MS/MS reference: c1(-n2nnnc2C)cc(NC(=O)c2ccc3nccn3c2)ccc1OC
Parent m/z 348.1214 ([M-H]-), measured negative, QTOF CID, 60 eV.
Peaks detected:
(160.0520 100) C8H6N3O- | (172.0522 61) C9H6N3O- | (173.0278 40) | (119.0256 40) | (117.0453 32) C7H5N2- | (133.0404 24) | (289.0696 21) | (221.0603 19) | (145.0275 12) | (105.0338 8) C7H5O- | (261.0700 7)
CCS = 187.3
